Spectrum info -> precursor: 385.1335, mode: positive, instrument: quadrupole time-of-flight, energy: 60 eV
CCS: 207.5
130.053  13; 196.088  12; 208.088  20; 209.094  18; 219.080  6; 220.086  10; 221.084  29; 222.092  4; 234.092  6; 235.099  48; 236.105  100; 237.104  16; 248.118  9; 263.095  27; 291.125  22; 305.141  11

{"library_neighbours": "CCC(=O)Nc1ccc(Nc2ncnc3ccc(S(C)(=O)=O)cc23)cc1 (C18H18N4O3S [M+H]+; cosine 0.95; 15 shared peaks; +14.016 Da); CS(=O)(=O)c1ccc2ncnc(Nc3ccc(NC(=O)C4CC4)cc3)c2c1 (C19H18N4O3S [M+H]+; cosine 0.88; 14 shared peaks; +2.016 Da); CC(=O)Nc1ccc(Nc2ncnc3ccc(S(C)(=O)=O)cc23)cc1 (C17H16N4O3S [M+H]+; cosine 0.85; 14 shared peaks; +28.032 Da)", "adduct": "[M+H]+", "neutral_mass": "384.1256", "candidate_formulas": "C19H20N4O3S (+1.6 ppm), C17H22F5O2P (-4.0 ppm), C13H22F2N4O5S (-4.4 ppm), C12H23ClFN6O3P (+5.3 ppm), C14H18F2N8OS (-7.8 ppm); 132 CHNOPSFCl formulas within 10 ppm", "formula": "C19H20N4O3S", "fragments": "305.141 C18H17N4O+, 291.125 C17H15N4O+, 235.099 C14H11N4+, 220.086 C14H10N3+, 130.053 C8H6N2+", "smiles": "CC(C)C(=O)Nc1ccc(Nc2ncnc3ccc(S(C)(=O)=O)cc23)cc1"}
